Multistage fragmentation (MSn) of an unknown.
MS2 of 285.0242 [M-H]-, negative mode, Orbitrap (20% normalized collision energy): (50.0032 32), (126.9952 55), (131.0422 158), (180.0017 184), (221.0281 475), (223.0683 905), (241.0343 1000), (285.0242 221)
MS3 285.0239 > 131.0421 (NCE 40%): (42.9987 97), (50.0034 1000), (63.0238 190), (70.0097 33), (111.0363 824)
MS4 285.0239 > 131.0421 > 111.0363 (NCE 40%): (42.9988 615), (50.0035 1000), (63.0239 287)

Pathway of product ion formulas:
C12H8ClF2N2O2- -(C7H3ClO2)-> C5H5F2N2- -(FH)-> C5H4FN2-
{"formula": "C12H9ClF2N2O2", "smiles": "Cc1nn(-c2ccccc2Cl)c(C(F)F)c1C(=O)O"}
